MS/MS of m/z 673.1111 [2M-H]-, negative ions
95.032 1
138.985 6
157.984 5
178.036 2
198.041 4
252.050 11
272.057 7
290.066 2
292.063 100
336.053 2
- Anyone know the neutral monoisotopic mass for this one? 337.0596
- Elemental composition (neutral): C13H14F3NO4S
- Which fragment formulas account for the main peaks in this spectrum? 252.050 C12H11FNO2S-
- Detected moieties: carboxylic acid, sulfonamide, benzene ring, aryl fluoride
- Write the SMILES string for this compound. C(C(F)F)C1(C)CN(S(=O)(=O)c2ccc(C(=O)O)cc2F)C1
- Which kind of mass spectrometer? Bruker timsTOF Pro 2
- Energy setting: 60 eV
- CCS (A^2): 232.7
